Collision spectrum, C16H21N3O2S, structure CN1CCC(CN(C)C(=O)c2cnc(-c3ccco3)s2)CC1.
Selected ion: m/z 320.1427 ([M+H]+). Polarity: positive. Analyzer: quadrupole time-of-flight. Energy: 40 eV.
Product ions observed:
**s (above 30% of base peak)** 112.1132, 150.0017, 177.9964
**w (below 5%)** 110.0972
Ion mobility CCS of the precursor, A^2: 175.7
